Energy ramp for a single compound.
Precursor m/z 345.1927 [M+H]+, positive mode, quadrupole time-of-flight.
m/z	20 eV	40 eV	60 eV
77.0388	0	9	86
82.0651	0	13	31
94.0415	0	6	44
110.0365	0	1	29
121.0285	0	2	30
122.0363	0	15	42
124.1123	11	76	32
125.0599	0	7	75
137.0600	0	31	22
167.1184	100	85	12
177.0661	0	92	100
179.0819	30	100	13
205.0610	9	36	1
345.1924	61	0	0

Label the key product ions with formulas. 205.0610 C10H9N2O3+; 179.0819 C9H11N2O2+; 177.0661 C9H9N2O2+; 137.0600 C8H9O2+; 125.0599 C7H9O2+; 124.1123 C8H14N+; 122.0363 C5H4N3O+; 121.0285 C7H5O2+. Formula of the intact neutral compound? C18H24N4O3. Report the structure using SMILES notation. COc1ccc(-c2noc(NC3CCN(C4CC4)CC3)n2)cc1OC.
